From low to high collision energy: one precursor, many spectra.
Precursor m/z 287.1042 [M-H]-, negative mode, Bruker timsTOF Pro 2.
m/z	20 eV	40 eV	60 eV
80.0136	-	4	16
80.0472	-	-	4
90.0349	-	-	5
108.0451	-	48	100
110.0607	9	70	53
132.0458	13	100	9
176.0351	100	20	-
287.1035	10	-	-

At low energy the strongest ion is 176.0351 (C9H6NO3-), but at high energy 108.0451 (C6H6NO-) outgrows it.
formula: C15H16N2O4
smiles: Cc1ccc(C(=O)O)cc1NC(=O)C1(C#N)CCOCC1
name: 3-(4-cyanooxane-4-amido)-4-methylbenzoic acid
